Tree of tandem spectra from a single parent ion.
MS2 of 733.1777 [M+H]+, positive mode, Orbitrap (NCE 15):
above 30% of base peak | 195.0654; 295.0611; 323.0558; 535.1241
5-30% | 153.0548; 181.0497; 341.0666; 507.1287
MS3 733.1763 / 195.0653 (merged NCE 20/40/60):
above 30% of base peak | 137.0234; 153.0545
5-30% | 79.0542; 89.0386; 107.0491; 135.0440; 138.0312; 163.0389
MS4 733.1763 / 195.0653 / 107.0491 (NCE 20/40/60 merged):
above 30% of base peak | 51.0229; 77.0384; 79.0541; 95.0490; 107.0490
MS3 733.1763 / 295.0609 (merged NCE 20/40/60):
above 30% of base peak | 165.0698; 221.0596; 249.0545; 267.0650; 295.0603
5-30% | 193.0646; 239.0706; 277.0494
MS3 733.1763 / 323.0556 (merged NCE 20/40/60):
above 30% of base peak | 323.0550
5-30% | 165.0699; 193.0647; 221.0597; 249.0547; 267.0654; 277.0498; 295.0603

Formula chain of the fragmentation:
C37H33O16+, minus C27H22O12 gives C10H11O4+, minus C3H4O3 gives C7H7O+
C37H33O16+, minus C20H22O11 gives C17H11O5+
C37H33O16+, minus C19H22O10 gives C18H11O6+
1. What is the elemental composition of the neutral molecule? C37H32O16
2. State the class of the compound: Phenylpropanoids and polyketides > 2-arylbenzofuran flavonoids
3. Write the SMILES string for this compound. COC(=O)C(Cc1ccc(O)c(O)c1)OC(=O)C=Cc1ccc(O)c2c1C(C(=O)OC(Cc1ccc(O)c(O)c1)C(=O)O)C(c1ccc(O)c(O)c1)O2
4. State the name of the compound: 9'-Methyl lithospermate B
